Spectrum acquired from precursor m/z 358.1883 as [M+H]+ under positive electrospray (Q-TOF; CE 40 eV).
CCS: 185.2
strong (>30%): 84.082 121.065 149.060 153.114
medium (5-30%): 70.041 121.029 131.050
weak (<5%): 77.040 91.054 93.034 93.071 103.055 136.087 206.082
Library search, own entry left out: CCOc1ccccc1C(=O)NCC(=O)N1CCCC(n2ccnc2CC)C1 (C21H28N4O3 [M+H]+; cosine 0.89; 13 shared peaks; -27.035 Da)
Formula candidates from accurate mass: C12H29Cl2N7O (-0.1 ppm), C18H23N5O3 (+2.6 ppm), C14H27F3N3O2P (+4.8 ppm); 43 CHNOPSFCl formulas within 10 ppm
What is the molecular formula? C18H23N5O3
Structurally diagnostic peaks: 84.082 = tetrahydropyridinium (piperidine type)
Which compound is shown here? 2-ethoxy-N-{2-oxo-2-[2-(1H-1,2,4-triazol-3-yl)piperidin-1-yl]ethyl}benzamide
Resolved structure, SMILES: CCOc1ccccc1C(=O)NCC(=O)N1CCCCC1c1nc[nH]n1
